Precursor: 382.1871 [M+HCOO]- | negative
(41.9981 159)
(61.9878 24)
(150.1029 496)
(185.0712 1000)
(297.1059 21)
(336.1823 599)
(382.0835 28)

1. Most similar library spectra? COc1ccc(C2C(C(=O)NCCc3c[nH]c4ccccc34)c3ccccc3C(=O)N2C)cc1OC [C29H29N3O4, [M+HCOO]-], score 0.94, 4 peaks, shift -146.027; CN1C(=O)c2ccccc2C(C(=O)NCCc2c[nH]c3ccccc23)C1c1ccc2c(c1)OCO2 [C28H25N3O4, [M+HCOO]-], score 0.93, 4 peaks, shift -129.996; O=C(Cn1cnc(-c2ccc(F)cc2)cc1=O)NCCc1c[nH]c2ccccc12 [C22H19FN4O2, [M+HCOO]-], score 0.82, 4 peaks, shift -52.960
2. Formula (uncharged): C19H23N5O
3. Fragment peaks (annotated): 336.1823 C19H22N5O-, 185.0712 C11H9N2O-, 150.1029 C8H12N3-
4. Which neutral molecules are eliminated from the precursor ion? CH2O2 (formic acid from the adduct) to 336.1823
5. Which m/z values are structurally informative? 41.9981 = cyanate
6. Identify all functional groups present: urea, benzene ring, indole, piperidine, imidazole
7. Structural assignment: O=C(NCCc1c[nH]c2ccccc12)N1CCCCC1c1ncc[nH]1
8. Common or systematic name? 2-(1H-imidazol-2-yl)-N-[2-(1H-indol-3-yl)ethyl]piperidine-1-carboxamide
9. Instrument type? Orbitrap ID-X
10. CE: NCE 20%
